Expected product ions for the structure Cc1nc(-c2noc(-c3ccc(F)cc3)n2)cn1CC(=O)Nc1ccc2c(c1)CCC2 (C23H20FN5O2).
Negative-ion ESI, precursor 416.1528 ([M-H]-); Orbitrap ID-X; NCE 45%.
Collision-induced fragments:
│ m/z │ Abund │ annotation │
│ 41.9980 │ 1000 │ CNO- │
│ 122.0354 │ 218 │  │
│ 188.0386 │ 209 │  │
│ 216.0567 │ 526 │  │
│ 217.0646 │ 841 │  │
│ 230.0724 │ 714 │  │
│ 242.0601 │ 909 │  │
│ 243.0678 │ 836 │  │
